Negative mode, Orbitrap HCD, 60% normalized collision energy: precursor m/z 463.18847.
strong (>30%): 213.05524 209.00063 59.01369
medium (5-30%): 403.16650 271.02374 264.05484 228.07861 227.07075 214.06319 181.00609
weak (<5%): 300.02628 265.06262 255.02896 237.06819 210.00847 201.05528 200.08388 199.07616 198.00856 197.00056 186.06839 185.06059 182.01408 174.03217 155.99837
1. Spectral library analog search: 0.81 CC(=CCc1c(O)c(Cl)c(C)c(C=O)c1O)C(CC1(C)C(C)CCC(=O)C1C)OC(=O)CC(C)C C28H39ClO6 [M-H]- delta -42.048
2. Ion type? [M-H]-
3. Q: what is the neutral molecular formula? C25H33ClO6
4. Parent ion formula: C25H32ClO6-
5. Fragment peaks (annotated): 228.07861 C14H12O3-, 213.05524 C13H9O3-, 59.01369 C2H3O2-
6. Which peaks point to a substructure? 59.01369 = acetate or sugar cross-ring ion
7. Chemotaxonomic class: Organooxygen compounds / Carbonyl compounds
8. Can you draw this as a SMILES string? CC(=O)OC(CC1(C)C(C)CCC(=O)C1C)C(C)=CCc1c(O)c(Cl)c(C)c(C=O)c1O
9. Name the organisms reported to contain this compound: Neonectria coccinea, Nectria selenosporii
